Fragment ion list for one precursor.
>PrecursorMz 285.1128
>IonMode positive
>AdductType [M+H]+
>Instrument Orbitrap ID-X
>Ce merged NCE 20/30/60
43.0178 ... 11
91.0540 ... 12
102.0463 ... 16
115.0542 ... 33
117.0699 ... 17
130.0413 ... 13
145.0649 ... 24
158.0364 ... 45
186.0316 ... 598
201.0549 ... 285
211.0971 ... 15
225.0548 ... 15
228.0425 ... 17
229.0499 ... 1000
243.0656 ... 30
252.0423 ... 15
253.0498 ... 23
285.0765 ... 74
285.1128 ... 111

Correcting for [M+H]+, the parent compound comes out at 285.1128 - 1.0073 = 284.1055 Da.
Candidates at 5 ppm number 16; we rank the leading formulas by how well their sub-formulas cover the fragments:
C17H16O4 +2.3 ppm, 98%
C15H18F2OS +3.1 ppm, 97%
C8H18FN4O4P +1.9 ppm, 70%
C7H14F2N6O4 +3.7 ppm, 67%
C9H18ClFN4O3 +1.3 ppm, 64%
Candidate C17H16O4 preferred (+2.3 ppm, RDBE 10); candidates such as C15H18F2OS achieve the same coverage only with more heteroatom kinds.
Going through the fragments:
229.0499 C13H9O4+, loss of butene (C4H8)
201.0549 C12H9O3+, loss of C5H8O
186.0316 C11H6O3+, loss of C6H11O
158.0364 C10H6O2+, loss of C7H11O2
Substructures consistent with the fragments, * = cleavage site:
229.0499 *Cc1c2occc2c(OC)c2ccc(=O)oc12
201.0549 *Cc1c2occc2c(*)c2ccc(=O)oc12
186.0316 *c1c2ccoc2c(*)c2oc(=O)ccc12
The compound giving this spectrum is Swietenocoumarin B, C17H16O4, SMILES COc1c2ccoc2c(CC=C(C)C)c2oc(=O)ccc12.
Which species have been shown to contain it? Dorstenia gigas, Chloroxylon faho
